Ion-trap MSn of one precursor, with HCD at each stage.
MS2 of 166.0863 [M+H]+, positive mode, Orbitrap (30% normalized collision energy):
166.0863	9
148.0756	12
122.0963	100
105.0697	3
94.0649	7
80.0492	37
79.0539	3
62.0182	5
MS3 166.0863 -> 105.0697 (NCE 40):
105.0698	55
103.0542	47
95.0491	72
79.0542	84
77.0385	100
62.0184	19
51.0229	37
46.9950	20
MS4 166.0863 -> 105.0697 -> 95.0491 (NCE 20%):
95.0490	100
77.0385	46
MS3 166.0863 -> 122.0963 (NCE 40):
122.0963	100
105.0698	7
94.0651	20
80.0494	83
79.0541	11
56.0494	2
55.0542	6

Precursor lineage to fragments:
C9H12NO2+ -(CH3NO2)-> C8H9+
C9H12NO2+ -(CO2)-> C8H12N+
formula: C9H11NO2
smiles: O=C(O)c1cc2n(c1)CCCC2
name: 5,6,7,8-tetrahydroindolizine-2-carboxylic acid
